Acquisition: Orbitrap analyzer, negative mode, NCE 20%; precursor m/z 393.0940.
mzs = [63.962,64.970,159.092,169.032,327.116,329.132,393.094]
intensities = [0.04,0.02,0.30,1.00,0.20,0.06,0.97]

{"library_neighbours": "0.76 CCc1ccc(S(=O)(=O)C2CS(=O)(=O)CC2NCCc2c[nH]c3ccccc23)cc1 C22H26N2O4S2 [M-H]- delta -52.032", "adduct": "[M-H]-", "candidate_formulas": "C18H22N2O4S2 (-2.1 ppm), C21H16ClFN4O (+4.1 ppm), C17H21ClF2O6 (+4.6 ppm); 92 CHNOPSFCl formulas within 5 ppm", "formula": "C18H22N2O4S2", "smiles": "Cc1ccc(C)c(S(=O)(=O)Nc2ccc(N3CCCCS3(=O)=O)cc2)c1"}
